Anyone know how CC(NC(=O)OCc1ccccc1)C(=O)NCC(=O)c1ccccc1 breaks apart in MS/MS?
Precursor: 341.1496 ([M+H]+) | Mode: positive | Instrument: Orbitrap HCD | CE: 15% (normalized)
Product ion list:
{"peakList": [[91.0541,100],[134.0963,59],[136.0757,8],[226.1227,43],[297.1597,43]]}
